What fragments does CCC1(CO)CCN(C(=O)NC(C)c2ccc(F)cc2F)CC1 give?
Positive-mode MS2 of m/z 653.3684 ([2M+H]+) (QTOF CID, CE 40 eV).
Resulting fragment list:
144.139 Th / 0.57 C8H18NO+
170.118 Th / 0.05 C9H16NO2+
187.145 Th / 0.09 C9H19N2O2+
327.188 Th / 1.00 C17H25F2N2O2+
CCS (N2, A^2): 250.3
